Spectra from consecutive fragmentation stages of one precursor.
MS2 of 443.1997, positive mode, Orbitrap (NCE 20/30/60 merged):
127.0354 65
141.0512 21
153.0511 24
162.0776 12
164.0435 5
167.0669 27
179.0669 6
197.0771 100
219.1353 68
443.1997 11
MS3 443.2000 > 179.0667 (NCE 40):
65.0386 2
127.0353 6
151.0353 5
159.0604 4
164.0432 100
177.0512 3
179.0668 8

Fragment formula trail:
C22H25F2N6O2+ -(C11H16N6O2)-> C11H9F2+
adduct	[M+H]+
formula	C22H24F2N6O2
smiles	c1(F)ccc(C2(C(=O)N3CCN(c4nccn5cnnc45)C(C)C3)CCOCC2)c(F)c1
